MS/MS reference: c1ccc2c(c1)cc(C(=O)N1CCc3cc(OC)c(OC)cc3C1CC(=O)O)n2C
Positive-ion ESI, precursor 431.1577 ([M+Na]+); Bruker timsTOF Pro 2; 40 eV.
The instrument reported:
158.0612,100.0
192.1035,78.2
109.0755,9.4
159.0703,6.8
193.0993,5.4
358.1258,4.1
190.0498,3.3
177.0789,2.9
CCS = 215.4
